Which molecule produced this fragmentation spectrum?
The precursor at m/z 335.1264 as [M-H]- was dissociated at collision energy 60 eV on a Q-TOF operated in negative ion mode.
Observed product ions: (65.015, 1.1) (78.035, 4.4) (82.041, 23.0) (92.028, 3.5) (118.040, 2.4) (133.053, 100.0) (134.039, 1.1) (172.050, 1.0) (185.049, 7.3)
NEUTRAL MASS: 336.1335
PRECURSOR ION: C17H15N6O2-
FRAGMENTS: 185.049 C9H5N4O-; 133.053 C6H5N4-; 78.035 C5H4N-
FORMULA: C17H16N6O2
RDBE: 13
GROUPS: amide, lactam, pyridine, pyrazole, pyrimidine
SMILES: O=C(Nc1ccnc2ccnn12)C1CC(=O)N(Cc2ccccn2)C1
